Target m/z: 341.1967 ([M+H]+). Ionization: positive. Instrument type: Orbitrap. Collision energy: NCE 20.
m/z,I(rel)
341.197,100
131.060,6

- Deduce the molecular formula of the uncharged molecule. C19H24N4O2
- Key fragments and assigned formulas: 131.060 C8H7N2+
- Identify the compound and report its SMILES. CN1CC2(CC3CCC(C2)N3Cc2cn3ccccc3n2)OCC1=O
